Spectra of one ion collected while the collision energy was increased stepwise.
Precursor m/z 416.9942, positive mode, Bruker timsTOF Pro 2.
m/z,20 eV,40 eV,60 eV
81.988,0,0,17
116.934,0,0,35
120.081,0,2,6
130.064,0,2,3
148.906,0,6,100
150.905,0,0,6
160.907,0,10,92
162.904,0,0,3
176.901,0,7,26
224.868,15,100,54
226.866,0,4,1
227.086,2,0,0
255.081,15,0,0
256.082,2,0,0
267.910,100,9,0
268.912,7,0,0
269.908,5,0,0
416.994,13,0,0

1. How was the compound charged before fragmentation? [M+H]+
2. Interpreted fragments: 267.910 C6H7BrNO2S2+; 255.081 C11H15N2O3S+; 224.868 C4H2BrO2S2+; 160.907 C4H2BrS+; 81.988 C4H2S+
3. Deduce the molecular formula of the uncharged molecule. C15H17BrN2O3S2
4. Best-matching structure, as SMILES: CCc1ccccc1NC(=O)CN(C)S(=O)(=O)c1ccc(Br)s1
